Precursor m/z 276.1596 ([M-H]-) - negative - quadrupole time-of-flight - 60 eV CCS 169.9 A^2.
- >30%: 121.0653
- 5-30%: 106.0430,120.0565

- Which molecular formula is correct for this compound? C16H23NO3
- Which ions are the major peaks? 121.0653 C8H9O-; 120.0565 C8H8O-; 106.0430 C7H6O-
- Rings/DBs: 6
- Notes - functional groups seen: carboxylic acid, tertiary amine, benzene ring, piperidine
- Structure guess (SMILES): Cc1ccc(C)c(OCCN2CCCC(C(=O)O)C2)c1
- Proposed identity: 1-[2-(2,5-dimethylphenoxy)ethyl]piperidine-3-carboxylic acid
